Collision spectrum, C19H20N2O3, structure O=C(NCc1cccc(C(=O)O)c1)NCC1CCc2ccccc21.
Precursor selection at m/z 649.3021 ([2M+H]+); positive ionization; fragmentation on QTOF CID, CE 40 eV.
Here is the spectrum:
129.0703	3
131.0858	36
135.0445	3
136.0760	3
146.0968	11
148.1124	24
152.0712	3
290.1181	5
307.1442	44
325.1550	100
